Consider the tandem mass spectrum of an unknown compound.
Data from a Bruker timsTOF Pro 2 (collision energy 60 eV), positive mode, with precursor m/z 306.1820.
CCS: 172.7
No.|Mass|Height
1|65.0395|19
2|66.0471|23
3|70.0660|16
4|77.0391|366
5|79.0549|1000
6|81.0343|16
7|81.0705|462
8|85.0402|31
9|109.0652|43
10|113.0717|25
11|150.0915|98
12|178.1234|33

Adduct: [M+H]+
Fragments: 178.1234 C11H16NO+, 150.0915 C9H12NO+, 109.0652 C7H9O+, 85.0402 C3H5N2O+, 81.0705 C6H9+, 79.0549 C6H7+, 77.0391 C6H5+
Formula: C16H23N3O3
Smiles: CCn1cc(OC2COCC2NC(=O)C(C)=C2CCC2)cn1
